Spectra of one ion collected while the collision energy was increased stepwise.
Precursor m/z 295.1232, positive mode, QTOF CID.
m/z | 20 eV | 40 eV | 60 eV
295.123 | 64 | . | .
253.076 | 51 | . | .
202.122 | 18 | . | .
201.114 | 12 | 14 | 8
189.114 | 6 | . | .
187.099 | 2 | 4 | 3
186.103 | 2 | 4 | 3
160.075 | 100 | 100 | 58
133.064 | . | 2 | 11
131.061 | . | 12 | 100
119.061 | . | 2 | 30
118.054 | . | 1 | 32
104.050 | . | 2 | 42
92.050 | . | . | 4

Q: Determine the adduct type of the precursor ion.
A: [M+H]+
Q: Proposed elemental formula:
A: C13H18N4O2S
Q: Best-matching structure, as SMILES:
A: CCS(=O)(=O)Nc1ccccc1-c1nncn1C(C)C
